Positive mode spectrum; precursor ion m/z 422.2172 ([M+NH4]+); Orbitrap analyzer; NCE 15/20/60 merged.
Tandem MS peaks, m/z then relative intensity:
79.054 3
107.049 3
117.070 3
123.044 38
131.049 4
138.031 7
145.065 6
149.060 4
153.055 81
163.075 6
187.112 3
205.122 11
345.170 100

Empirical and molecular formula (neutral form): C22H28O7. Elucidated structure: COc1cc(CCC(CCCCc2ccc(O)c(O)c2)OC(C)=O)cc(O)c1O.
